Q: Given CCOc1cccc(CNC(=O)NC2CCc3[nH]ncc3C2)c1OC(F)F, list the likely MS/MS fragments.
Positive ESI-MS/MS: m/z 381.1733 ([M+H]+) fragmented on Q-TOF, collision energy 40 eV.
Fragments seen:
94.066(4) [C6H8N+]
95.049(2)
121.077(39) [C7H9N2+]
123.045(43)
123.081(4)
151.076(100) [C9H11O2+]
153.035(3) [C8H6FO2+]
164.082(13)
178.087(77)
Collision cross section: 185.0
